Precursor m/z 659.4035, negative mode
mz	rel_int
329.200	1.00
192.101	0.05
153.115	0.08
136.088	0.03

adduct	[2M-H]-
formula	C18H26N4O2
fragments	329.200 C18H25N4O2-; 153.115 C7H13N4-
groups	amide, methoxy, benzene ring
smiles	c1c(OC)cccc1C(C)CC(=O)NC(c1nnc(C)[nH]1)C(C)C
instrument	Bruker timsTOF Pro 2
collision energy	40 eV
ccs	254.3
